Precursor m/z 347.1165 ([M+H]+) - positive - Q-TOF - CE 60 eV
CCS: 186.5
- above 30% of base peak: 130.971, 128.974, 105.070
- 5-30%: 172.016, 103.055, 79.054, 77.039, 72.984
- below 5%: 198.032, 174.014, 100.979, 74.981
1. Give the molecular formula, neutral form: C18H19ClN2O3
2. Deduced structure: Cc1ccc(CC(=O)N2CCN(C(=O)c3ccc(Cl)o3)CC2)cc1
